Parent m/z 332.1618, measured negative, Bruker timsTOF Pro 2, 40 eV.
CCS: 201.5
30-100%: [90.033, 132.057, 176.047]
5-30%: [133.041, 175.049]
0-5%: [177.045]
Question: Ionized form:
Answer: [M-H]-
Question: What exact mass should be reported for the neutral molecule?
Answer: 333.1689
Question: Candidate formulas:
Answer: C17H23N3O4 (+0.7 ppm), C10H20F5N7 (-2.9 ppm), C12H23F4N3O3 (+4.6 ppm), C16H28ClNO4 (-4.8 ppm), C17H24ClN5 (-8.8 ppm); 32 CHNOPSFCl formulas within 10 ppm
Question: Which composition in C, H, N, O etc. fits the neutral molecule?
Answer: C17H23N3O4
Question: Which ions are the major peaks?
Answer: 176.047 C8H6N3O2-; 133.041 C7H5N2O-; 132.057 C7H6N3-; 90.033 C6H4N-
Question: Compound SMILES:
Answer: CCCC(O)(CCC)CC(=O)Nc1cccc(-c2noc(=O)[nH]2)c1
Question: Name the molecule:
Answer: 3-hydroxy-N-[3-(5-oxo-4,5-dihydro-1,2,4-oxadiazol-3-yl)phenyl]-3-propylhexanamide
